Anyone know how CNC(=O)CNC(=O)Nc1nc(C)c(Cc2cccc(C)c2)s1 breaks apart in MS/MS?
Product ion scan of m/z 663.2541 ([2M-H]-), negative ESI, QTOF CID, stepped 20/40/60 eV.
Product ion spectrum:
112.0099(0.209) 113.0353(1.000) 217.0764(0.078)
